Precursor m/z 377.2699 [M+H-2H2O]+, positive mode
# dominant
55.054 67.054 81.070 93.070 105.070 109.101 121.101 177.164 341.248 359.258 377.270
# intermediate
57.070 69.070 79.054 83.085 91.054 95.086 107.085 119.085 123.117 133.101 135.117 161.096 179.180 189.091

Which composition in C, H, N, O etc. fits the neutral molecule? C23H40O6
Which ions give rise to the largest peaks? 359.258 C23H35O3+; 341.248 C23H33O2+; 177.164 C13H21+
Which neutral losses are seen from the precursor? H2O (water) to 359.258; H4O2 (two waters) to 341.248
Structurally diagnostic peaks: 69.070 = prenyl cation
What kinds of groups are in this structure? carboxylic acid; alcohol
Elucidated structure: CC(=CC(C)CC(CO)CC(C)CC(C)C(C)O)C=C(CC(C)C(=O)O)C(=O)O
Instrument: Orbitrap ID-X, MSn scans merged into one pseudo-MS2
CE: stepped or merged NCE 15/20/40/60
